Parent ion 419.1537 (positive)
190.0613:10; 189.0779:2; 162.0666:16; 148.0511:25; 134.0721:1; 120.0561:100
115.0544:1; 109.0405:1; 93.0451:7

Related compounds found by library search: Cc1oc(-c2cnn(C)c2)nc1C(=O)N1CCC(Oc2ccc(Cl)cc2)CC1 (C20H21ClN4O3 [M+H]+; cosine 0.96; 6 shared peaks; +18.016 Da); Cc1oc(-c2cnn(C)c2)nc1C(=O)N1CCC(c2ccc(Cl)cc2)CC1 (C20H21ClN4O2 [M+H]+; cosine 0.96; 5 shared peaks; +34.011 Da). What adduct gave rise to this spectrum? [M+H]+. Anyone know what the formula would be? C20H20F2N4O4. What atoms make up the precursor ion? C20H21F2N4O4+. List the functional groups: amide; benzene ring; morpholine; pyrazole. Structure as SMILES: Cc1oc(-c2cnn(C)c2)nc1C(=O)N1CCOC(c2cccc(OC(F)F)c2)C1. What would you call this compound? 2-[3-(difluoromethoxy)phenyl]-4-[5-methyl-2-(1-methyl-1H-pyrazol-4-yl)-1,3-oxazole-4-carbonyl]morpholine. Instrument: Bruker timsTOF Pro 2. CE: 60 eV. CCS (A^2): 190.2.
